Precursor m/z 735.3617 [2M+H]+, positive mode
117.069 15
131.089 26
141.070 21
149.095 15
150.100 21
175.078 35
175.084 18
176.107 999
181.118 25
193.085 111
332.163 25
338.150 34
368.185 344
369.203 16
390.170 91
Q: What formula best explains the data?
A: C22H25NO4
Q: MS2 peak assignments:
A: 368.185 C22H26NO4+, 193.085 C11H13O3+, 176.107 C11H14NO+
Q: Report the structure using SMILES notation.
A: COc1cccc(C(C)(CC(=O)O)NC(=O)C2CCCc3ccccc32)c1
Q: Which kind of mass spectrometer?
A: Bruker timsTOF Pro 2
Q: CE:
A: 40 eV
Q: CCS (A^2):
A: 250.5
